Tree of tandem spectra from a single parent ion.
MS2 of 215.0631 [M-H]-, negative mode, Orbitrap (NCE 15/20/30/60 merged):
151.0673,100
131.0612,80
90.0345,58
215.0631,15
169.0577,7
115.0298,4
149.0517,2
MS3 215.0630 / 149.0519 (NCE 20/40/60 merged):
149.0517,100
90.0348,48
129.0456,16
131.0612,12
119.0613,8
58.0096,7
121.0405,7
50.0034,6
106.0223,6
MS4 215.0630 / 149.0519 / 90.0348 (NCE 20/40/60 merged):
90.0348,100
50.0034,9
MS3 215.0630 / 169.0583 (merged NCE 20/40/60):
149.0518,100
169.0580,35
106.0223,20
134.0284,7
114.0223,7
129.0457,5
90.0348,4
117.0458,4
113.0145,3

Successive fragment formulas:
C9H9F2N2O2-, minus CH3FO2 gives C8H6FN2-, minus C2H2FN gives C6H4N-
C9H9F2N2O2-, minus CH2O2 gives C8H7F2N2-
1. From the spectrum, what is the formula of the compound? C9H10F2N2O2
2. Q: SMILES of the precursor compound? O=C(O)Cn1nc(C(F)F)c2c1CCC2
